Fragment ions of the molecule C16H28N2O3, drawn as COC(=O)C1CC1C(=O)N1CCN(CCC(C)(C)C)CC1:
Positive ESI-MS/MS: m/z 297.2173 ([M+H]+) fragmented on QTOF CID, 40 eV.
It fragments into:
strong (>30%): 127.039 [C6H7O3+] 171.186 [C10H23N2+] 265.192 [C15H25N2O2+] 167.155 [C10H19N2+]
medium (5-30%): 138.055 [C7H8NO2+] 169.170 [C10H21N2+] 99.045 [C5H7O2+] 95.013 [C5H3O2+] 168.162 [C10H20N2+] 128.144 [C8H18N+] 209.129 [C11H17N2O2+] 71.050 [C4H7O+] 97.029 [C5H5O2+] 237.197 [C14H25N2O+] 208.121 [C11H16N2O2+] 87.092 [C4H11N2+]
Collision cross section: 170.8
